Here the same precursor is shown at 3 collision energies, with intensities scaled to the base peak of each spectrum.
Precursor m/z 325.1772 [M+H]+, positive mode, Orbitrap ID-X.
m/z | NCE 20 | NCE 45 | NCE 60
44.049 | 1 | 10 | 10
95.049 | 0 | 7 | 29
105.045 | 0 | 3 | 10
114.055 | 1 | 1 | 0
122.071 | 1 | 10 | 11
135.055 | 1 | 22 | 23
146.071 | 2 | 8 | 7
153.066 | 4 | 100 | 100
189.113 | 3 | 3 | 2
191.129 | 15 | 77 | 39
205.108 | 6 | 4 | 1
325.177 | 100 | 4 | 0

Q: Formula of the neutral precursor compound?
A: C17H20N6O
Q: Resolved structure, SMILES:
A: O=C(c1cc(C2CC2)[nH]n1)N1CC2CN(c3ncccn3)CC2C1
